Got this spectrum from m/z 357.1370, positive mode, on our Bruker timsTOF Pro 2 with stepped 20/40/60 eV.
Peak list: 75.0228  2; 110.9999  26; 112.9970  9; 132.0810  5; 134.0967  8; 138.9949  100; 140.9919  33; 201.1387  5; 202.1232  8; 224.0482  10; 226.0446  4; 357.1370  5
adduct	[M+H]+
neutral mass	356.1292
precursor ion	C20H22ClN2O2+
fragments	224.0482 C11H11ClNO2+, 202.1232 C13H16NO+, 138.9949 C7H4ClO+, 134.0967 C9H12N+, 110.9999 C6H4Cl+
formula	C20H21ClN2O2
rdbe	11
groups	amide; benzene ring; aryl chloride
smiles	O=C(CCCNC(=O)c1ccc(Cl)cc1)Nc1ccc2c(c1)CCC2
